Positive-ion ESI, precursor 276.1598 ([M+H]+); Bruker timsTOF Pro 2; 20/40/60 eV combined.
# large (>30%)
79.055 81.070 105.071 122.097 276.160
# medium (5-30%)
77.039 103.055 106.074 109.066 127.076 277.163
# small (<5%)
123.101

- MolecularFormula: C16H21NO3
- Suggested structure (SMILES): O=C(O)C1CCC(C(=O)NCCc2ccccc2)CC1
